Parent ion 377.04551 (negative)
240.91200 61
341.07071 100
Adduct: [M+Cl]-
Candidate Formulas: C12H16ClN6O2P (+0.1 ppm), C14H13F3N4OS (-0.3 ppm), C12H20Cl2N2O5 (+3.5 ppm), C9H17F3O10 (-3.7 ppm), C9H16F2N6O2S2 (+4.9 ppm); 53 CHNOPSFCl formulas within 5 ppm
Formula: C14H13F3N4OS
Precursor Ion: C14H13ClF3N4OS-
Rdbe: 9
Smiles: Cc1nnc(N2CC(NC(=O)c3ccccc3C(F)(F)F)C2)s1
Instrument: Orbitrap ID-X
Collision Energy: 15% (normalized)
